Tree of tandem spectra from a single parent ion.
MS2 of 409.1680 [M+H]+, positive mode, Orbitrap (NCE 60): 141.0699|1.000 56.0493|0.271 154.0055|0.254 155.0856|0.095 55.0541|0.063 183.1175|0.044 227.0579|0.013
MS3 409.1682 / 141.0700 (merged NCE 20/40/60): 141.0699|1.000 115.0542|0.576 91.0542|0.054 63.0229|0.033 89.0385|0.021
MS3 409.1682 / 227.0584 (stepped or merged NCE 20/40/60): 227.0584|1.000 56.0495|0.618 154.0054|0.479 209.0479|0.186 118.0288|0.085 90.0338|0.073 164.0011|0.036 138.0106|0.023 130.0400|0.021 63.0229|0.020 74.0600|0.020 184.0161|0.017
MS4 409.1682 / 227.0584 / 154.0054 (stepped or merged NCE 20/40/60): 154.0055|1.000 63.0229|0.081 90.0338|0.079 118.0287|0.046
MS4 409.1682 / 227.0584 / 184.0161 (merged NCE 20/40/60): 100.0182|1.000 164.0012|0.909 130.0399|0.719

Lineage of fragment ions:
C24H26ClN2O2+, minus C13H17ClN2O2 gives C11H9+
C24H26ClN2O2+, minus C14H14 gives C10H12ClN2O2+, minus C3H7NO gives C7H5ClNO+
C24H26ClN2O2+, minus C14H14 gives C10H12ClN2O2+, minus C2H5N gives C8H7ClNO2+
1. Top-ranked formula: C24H25ClN2O2
2. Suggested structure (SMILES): CC(C)(Cc1ccc2ccccc2c1)NCC(O)COc1cccc(Cl)c1C#N
